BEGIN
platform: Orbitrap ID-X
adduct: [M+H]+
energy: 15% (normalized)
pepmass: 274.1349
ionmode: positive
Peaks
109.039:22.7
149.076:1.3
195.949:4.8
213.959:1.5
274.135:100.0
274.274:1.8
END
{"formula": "C15H16FN3O", "smiles": "Cn1cc(C(=O)N2CCCC2c2cccc(F)c2)cn1"}
